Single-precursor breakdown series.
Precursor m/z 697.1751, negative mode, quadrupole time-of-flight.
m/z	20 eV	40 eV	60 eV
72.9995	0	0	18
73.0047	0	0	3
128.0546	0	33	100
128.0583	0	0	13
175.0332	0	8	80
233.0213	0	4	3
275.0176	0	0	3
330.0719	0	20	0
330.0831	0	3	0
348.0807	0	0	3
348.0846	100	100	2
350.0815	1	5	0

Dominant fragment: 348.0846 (C16H18N3O2S2-) at low energy, 128.0546 (C6H10NS-) at high energy.
ADDUCT	[2M-H]-
FRAGMENTS	348.0846 C16H18N3O2S2-; 128.0546 C6H10NS-; 72.9995 C2H3NS-
FORMULA	C16H19N3O2S2
SMILES	CC1(C)CN(C(=O)Nc2cc(-c3ccccc3)ns2)CCS1=O
